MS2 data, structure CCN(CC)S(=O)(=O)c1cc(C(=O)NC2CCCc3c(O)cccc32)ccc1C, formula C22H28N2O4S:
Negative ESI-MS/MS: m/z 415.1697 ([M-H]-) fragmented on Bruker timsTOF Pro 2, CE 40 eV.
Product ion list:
LARGE [>30%]: 145.0660
MEDIUM [5-30%]: 136.0446	143.0504	241.0656	269.0968
SMALL [<5%]: 415.1721
